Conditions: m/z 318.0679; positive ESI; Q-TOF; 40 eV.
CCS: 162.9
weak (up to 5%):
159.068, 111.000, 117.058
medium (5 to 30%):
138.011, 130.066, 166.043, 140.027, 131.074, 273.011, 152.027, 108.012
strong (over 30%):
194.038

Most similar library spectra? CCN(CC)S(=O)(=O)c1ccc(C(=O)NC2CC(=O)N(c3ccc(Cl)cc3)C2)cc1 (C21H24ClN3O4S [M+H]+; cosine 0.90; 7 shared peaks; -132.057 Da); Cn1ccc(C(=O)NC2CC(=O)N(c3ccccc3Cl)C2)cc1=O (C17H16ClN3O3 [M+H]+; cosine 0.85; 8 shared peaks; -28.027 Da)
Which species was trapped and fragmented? [M+H]+
Write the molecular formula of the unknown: C12H16ClN3O3S
Peak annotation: 273.011 C10H10ClN2O3S+; 140.027 C7H7ClN+; 138.011 C7H5ClN+; 131.074 C9H9N+; 130.066 C9H8N+; 108.012 C2H6NO2S+
Best-matching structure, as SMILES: CN(C)S(=O)(=O)NC1CC(=O)N(c2ccccc2Cl)C1
What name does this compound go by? 1-(2-chlorophenyl)-4-[(dimethylsulfamoyl)amino]pyrrolidin-2-one
